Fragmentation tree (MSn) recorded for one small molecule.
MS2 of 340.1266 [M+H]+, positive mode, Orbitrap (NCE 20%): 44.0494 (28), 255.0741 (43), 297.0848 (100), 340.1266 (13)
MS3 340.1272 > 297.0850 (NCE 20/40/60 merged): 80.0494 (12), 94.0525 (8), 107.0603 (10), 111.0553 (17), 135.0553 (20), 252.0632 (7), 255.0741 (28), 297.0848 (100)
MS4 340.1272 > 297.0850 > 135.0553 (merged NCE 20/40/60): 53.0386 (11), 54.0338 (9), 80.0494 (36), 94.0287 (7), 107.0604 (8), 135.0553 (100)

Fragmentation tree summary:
C16H17F3N3O2+ -(C2H5N)-> C14H12F3N2O2+ -(C7H5F3O)-> C7H7N2O+
What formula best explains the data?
C16H16F3N3O2
Candidate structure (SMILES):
CC(N)CC(=O)Nc1ccc(Oc2ccc(C(F)(F)F)cc2)nc1
